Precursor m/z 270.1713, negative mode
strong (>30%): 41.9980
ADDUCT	[M-H]-
CANDIDATE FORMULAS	C14H25NO4 (+0.8 ppm), C15H21N5 (-4.1 ppm)
FORMULA	C14H25NO4
DIAGNOSTIC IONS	41.9980 = cyanate
GROUPS	carboxylic acid; carbamate
SMILES	CC(C)(C)OC(=O)NC(CC(=O)O)C1CCCCC1
INSTRUMENT	Orbitrap ID-X
COLLISION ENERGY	NCE 60%
